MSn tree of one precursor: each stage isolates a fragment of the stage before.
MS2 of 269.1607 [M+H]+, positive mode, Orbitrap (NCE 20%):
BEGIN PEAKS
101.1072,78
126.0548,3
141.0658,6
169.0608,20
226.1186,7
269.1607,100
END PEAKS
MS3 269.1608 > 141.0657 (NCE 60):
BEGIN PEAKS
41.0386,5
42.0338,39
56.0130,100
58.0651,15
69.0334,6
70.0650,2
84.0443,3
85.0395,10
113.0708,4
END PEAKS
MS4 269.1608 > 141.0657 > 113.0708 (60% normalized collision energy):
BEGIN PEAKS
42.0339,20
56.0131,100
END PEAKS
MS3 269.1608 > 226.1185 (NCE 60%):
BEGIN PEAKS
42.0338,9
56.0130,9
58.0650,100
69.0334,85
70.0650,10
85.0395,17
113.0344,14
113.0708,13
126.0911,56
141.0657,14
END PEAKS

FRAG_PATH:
C12H21N4O3+ -(C6H12N2O)-> C6H9N2O2+ -(CO)-> C5H9N2O+
C12H21N4O3+ -(C2H5N)-> C10H16N3O3+
Q: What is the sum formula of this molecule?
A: C12H20N4O3
Q: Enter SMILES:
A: CN1CCN(C(=O)CCCN2C(=O)CNC2=O)CC1
